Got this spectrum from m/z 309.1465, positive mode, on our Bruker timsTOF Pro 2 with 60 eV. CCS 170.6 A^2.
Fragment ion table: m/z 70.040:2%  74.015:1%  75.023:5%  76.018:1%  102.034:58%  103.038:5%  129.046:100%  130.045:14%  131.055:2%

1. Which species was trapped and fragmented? [M+H]+
2. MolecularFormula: C16H16N6O
3. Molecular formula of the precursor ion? C16H17N6O+
4. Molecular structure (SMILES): O=C(c1cnc2ccccc2n1)N1CCC(n2cncn2)CC1
